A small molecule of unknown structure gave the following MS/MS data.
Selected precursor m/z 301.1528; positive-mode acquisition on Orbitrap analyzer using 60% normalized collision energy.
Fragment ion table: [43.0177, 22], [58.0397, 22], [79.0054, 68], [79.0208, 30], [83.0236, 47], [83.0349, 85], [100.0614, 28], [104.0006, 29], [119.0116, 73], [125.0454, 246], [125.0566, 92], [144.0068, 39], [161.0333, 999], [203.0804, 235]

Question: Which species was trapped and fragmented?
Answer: [M+H]+
Question: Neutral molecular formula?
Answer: C12H21ClN6O
Question: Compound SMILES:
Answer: CCCCN(NC(C)=O)c1nc(Cl)nc(NC(C)C)n1
